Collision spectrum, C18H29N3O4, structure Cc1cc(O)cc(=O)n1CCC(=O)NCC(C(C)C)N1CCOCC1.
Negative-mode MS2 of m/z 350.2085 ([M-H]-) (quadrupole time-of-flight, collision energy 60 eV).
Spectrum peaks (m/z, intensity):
65.9981;0.04
80.0489;0.13 <C5H6N->
82.0298;0.18 <C4H4NO->
124.0401;1.00 <C6H6NO2->
133.0611;0.04
CCS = 187.0
